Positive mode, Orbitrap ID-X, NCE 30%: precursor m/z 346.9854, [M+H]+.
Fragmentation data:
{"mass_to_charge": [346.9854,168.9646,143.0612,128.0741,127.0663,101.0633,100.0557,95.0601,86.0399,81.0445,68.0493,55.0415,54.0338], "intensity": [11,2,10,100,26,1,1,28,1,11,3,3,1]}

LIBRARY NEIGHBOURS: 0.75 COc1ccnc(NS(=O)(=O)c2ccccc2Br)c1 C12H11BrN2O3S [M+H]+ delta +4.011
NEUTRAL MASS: 345.9787
FORMULA: C12H12BrFN2O2S
FRAGMENTS: 128.0741 C6H9FN2+, 127.0663 C6H8FN2+, 95.0601 C5H7N2+
GROUPS: sulfone; benzene ring; pyrazole; aryl bromide
SMILES: O=S(=O)(Cc1cnn(CCF)c1)c1ccccc1Br
